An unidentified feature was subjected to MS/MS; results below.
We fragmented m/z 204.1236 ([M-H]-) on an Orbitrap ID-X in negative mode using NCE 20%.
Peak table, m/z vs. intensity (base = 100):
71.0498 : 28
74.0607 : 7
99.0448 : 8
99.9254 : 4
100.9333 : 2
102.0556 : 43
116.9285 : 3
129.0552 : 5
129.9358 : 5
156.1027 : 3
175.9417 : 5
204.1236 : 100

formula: C9H19NO4
smiles: CC(C)(CO)C(O)C(=O)NCCCO
